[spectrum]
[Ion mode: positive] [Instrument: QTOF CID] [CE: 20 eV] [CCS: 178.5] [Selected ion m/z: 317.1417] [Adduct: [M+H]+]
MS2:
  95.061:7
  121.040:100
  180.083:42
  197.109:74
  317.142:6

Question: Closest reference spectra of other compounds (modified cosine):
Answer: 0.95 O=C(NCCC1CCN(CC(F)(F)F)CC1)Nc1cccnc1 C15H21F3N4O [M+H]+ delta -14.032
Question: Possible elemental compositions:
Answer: C17H21N2O2P (+1.1 ppm), C16H17FN4O2 (+2.8 ppm), C11H23F2N2O4P (-6.1 ppm), C19H16N4O (+6.4 ppm), C13H27ClFO3P (-8.3 ppm); 47 CHNOPSFCl formulas within 10 ppm
Question: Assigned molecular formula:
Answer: C16H17FN4O2
Question: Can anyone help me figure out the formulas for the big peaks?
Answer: 197.109 C10H14FN2O+, 180.083 C10H11FNO+
Question: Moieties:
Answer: amide, urea, benzene ring, pyridine, aryl fluoride
Question: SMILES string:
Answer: NC(=O)C(CNC(=O)Nc1ccncc1)Cc1ccc(F)cc1
Question: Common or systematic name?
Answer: 2-[(4-fluorophenyl)methyl]-3-{[(pyridin-4-yl)carbamoyl]amino}propanamide
